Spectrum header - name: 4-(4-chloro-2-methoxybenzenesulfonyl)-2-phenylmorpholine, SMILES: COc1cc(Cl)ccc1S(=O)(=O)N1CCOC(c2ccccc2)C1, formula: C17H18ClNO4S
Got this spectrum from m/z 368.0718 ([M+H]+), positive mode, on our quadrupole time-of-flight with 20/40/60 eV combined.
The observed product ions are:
strong (30-100%): 132.081 [C9H10N+]; 146.097 [C10H12N+]; 163.100 [C10H13NO+] | medium (5-30%): 77.040 [C6H5+]; 91.055 [C7H7+]; 103.055 [C8H7+]; 105.070 [C8H9+]; 111.000 [C6H4Cl+]; 115.055 [C9H7+]; 117.063; 125.987; 128.063 [C10H8+]; 129.070 [C10H9+]; 130.066 [C9H8N+]; 157.006; 204.973 [C7H6ClO3S+]; 248.015 [C9H11ClNO3S+]; 368.072 [C17H19ClNO4S+] | weak (0-5%): 113.016 [C6H6Cl+]; 144.081 [C10H10N+]
